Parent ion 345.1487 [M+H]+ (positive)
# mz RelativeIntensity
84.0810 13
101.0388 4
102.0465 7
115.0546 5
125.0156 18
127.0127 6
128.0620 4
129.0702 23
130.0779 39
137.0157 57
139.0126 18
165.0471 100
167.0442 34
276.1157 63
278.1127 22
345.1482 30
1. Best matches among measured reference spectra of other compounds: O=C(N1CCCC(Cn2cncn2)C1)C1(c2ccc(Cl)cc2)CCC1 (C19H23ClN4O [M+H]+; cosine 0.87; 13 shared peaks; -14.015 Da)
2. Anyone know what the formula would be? C18H21ClN4O
3. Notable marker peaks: 125.0156 = chlorobenzyl; 84.0810 = tetrahydropyridinium (piperidine type)
4. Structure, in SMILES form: Clc1ccc(C2(C(=O)N3CCCC(n4cncn4)C3)CCC2)cc1
5. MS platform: Bruker timsTOF Pro 2
6. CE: 20/40/60 eV combined
7. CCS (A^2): 176.2
